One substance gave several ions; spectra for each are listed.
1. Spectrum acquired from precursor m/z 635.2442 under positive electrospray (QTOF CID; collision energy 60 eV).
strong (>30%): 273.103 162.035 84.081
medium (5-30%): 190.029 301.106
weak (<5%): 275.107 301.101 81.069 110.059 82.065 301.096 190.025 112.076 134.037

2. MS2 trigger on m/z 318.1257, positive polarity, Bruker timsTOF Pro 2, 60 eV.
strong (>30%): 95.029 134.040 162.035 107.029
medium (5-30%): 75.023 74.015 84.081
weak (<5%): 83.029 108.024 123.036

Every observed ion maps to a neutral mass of 317.1185 from 635.2442 as [2M+H]+, 317.1184 from 318.1257 as [M+H]+.
Neutral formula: C16H16FN3O3. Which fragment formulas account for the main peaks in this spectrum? from the [2M+H]+ precursor, 273.103 C15H14FN2O2+, 162.035 C9H5FNO+, 84.081 C5H10N+. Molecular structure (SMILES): NC(=O)C1CCN(C(=O)c2cc(-c3cccc(F)c3)no2)CC1. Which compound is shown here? 1-[3-(3-fluorophenyl)-1,2-oxazole-5-carbonyl]piperidine-4-carboxamide.
